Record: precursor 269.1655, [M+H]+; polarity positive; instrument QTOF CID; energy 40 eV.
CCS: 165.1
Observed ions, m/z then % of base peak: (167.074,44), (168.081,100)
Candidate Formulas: C17H20N2O (+2.5 ppm), C16H25ClO (-4.4 ppm), C10H17FN8 (+8.2 ppm), C13H26ClFO2 (-8.6 ppm); 13 CHNOPSFCl formulas within 10 ppm
Formula: C17H20N2O
Fragments: 168.081 C12H10N+, 167.074 C12H9N+
Smiles: CC(C)CC(=O)NC(c1ccccc1)c1ccccn1
Name: 3-methyl-N-[phenyl(pyridin-2-yl)methyl]butanamide
